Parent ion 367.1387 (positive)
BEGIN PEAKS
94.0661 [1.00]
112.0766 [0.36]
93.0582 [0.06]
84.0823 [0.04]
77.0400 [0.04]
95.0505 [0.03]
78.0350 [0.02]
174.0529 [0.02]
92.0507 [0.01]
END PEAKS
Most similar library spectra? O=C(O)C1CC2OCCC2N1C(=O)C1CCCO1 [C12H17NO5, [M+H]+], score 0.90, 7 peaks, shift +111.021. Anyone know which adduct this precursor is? [M+H]+. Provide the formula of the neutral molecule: C17H17F3N4O2. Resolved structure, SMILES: O=C(Nc1cnn(-c2ccc(C(F)(F)F)cc2)c1)C1CC2OCCC2N1. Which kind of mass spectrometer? Bruker timsTOF Pro 2. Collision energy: 60 eV. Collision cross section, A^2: 194.2.
